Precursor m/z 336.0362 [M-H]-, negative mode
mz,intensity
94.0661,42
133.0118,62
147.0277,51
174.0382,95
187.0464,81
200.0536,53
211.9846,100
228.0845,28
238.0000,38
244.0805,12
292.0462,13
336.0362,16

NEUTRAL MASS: 337.0442
FORMULA: C15H15NO4S2
FRAGMENTS: 211.9846 C8H6NO2S2-, 133.0118 C8H5S-, 94.0661 C6H8N-
GROUPS: carboxylic acid; sulfonamide; benzene ring; pyrrolidine; thiophene
SMILES: O=C(O)C1CC2CCC1N2S(=O)(=O)c1csc2ccccc12
INSTRUMENT: Bruker timsTOF Pro 2
COLLISION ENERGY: 40 eV
CCS: 183.6
